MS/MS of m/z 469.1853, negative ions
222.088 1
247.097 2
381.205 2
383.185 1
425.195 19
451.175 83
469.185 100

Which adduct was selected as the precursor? [M-H]-. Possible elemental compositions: C26H30O8 (-3.2 ppm), C14H30N8O8S (+3.9 ppm), C24H31N4O2PS (+4.3 ppm), C25H30F4O2S (+4.9 ppm), C15H32ClF4N6O2P (-4.9 ppm); 131 CHNOPSFCl formulas within 5 ppm. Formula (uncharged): C26H30O8. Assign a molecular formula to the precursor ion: C26H29O8-. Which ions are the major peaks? 451.175 C26H27O7-; 425.195 C25H29O6-. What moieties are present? carboxylic acid, phenol, benzene ring. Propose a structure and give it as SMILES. C(CC)CCc1cc2cc(O)cc(Oc3c(O)cc(O)c(C(=O)O)c3CCCCC)c2c(=O)o1. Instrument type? Orbitrap ID-X. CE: 20% (normalized).
